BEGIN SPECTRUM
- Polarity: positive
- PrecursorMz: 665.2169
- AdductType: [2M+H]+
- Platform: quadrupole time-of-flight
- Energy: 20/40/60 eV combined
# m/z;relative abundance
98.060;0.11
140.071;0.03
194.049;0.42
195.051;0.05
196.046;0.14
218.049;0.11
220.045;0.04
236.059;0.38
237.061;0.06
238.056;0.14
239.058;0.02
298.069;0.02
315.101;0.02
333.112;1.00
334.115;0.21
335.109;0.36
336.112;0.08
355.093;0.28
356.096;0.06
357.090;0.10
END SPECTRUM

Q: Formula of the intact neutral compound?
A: C16H17ClN4O2
Q: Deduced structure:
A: O=C(CC1CCCC(=O)N1)Nc1ccn(-c2ccccc2Cl)n1
